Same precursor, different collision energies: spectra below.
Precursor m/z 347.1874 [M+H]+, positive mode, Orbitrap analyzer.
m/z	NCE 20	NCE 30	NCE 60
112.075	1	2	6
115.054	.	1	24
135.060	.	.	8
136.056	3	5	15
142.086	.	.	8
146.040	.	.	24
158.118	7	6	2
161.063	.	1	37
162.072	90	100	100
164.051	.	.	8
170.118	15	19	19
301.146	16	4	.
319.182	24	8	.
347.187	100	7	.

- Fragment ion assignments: 301.146 C16H18FN4O+, 170.118 C9H16NO2+
- what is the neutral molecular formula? C18H23FN4O2
- Resolved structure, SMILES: CCOC(=O)C1CCN(Cc2nnn(-c3ccc(F)cc3)c2C)CC1
- Library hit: ETHYL 1-{[1-(4-FLUOROPHENYL)-5-METHYL-1H-1,2,3-TRIAZOL-4-YL]METHYL}PIPERIDINE-4-CARBOXYLATE
